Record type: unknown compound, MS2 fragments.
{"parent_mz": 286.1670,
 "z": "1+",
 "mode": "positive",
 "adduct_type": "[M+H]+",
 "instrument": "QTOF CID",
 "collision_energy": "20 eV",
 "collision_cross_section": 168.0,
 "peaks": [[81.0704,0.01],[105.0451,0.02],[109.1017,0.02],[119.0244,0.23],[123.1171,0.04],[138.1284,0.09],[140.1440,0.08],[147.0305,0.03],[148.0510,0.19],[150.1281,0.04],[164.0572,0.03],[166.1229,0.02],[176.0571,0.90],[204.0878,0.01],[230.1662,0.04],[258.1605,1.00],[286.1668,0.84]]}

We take [M+H]+, so the intact neutral weighs 286.1670 - 1.0073 = 285.1597 Da.
Within 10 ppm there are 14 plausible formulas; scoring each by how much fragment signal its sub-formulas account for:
C7H21ClFN9 +1.7 ppm, 54%
C15H19N5O +2.7 ppm, 100%
C15H27NS2 +4.3 ppm, 46%
C10H19F4N5 +7.2 ppm, 46%
Anyone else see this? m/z 138.1284 fits C9H16N+ from C15H19N5O but nothing from C7H21ClFN9.
The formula C15H19N5O best accounts for the observed fragments, at +2.7 ppm and RDBE 9.
Reading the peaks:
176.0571 C7H6N5O+, loss of C8H14
150.1281 C10H16N+, loss of C5H4N4O
147.0305 C6H3N4O+, loss of C9H17N
140.1440 C9H18N+, loss of C6H2N4O
138.1284 C9H16N+, loss of C6H4N4O
123.1171 C9H15+, loss of C6H5N5O
The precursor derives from 3,3-dimethyl-1-{1H-[1,2,3]triazolo[4,5-b]pyridine-5-carbonyl}-octahydrocyclopenta[b]pyrrole (C15H19N5O), SMILES CC1(C)CN(C(=O)c2ccc3[nH]nnc3n2)C2CCCC21.
